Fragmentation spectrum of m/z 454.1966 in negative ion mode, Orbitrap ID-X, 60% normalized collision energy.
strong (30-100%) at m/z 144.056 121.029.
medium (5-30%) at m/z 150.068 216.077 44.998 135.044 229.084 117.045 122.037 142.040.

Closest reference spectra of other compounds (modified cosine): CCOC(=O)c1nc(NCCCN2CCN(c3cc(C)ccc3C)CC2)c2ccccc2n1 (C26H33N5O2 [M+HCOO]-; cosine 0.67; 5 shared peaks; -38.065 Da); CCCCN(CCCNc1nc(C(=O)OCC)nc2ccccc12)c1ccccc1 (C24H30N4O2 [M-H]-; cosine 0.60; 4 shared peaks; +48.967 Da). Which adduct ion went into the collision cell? [M+HCOO]-. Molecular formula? C23H27N3O4. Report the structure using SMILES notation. CCOC(=O)c1nc(NCCc2ccc(OCC)c(OCC)c2)c2ccccc2n1.
